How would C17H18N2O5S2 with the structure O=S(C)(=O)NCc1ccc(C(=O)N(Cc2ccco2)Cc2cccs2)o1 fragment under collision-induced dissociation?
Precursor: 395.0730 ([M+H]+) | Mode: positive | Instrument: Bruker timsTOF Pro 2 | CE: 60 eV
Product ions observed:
        m/e  norm. int.
=======================
    97.0113         999
    81.0340         346
   122.0242         276
    94.0292          44
    95.0130          25
